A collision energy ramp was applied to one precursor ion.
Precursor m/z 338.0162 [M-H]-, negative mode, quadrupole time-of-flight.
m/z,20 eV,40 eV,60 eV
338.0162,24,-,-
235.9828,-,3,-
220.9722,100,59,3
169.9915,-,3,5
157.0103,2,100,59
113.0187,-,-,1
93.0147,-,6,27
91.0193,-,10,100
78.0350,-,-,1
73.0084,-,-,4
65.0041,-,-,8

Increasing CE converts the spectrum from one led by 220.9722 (C7H3F2O4S-) to one led by 91.0193 (C6H3O-).
What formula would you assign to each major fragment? 220.9722 C7H3F2O4S-; 157.0103 C7H3F2O2-; 93.0147 C6H2F-; 91.0193 C6H3O-. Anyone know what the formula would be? C11H11F2NO7S. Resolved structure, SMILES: CC(O)C(NS(=O)(=O)c1ccc2c(c1)OC(F)(F)O2)C(=O)O. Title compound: (2S,3S)-2-(2,2-difluoro-1,3-dioxaindane-5-sulfonamido)-3-hydroxybutanoic acid.
